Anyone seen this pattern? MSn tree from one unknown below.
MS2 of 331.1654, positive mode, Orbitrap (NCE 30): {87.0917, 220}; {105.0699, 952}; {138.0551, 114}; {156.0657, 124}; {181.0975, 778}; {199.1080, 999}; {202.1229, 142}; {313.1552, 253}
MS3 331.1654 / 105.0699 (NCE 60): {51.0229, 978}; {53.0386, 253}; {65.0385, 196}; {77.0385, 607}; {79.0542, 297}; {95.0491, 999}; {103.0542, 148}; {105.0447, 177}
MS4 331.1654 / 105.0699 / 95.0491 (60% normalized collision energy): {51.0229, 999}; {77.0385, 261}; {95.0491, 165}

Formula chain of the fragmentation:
C18H23N2O4+, minus C10H14N2O4 gives C8H9+
Question: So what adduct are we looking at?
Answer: [M+H]+
Question: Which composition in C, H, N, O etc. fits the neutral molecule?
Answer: C18H22N2O4
Question: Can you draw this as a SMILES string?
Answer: Cc1ccc(CC(=O)N2CCN(C(=O)C3CC3C(=O)O)CC2)cc1
